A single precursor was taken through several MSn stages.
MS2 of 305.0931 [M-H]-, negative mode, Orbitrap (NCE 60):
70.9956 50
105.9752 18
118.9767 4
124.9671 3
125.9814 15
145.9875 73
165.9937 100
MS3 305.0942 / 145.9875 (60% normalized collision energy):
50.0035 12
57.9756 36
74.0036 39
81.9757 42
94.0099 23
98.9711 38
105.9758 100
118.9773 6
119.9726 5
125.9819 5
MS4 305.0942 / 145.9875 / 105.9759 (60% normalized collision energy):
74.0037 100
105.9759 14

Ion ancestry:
C13H16F3N2OS-, minus C8H14FNO gives C5H2F2NS-, minus F2H2 gives C5NS-
1. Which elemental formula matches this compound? C13H17F3N2OS
2. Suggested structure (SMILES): CCC1(CNC(=O)Cc2nc(C(F)(F)F)cs2)CCC1
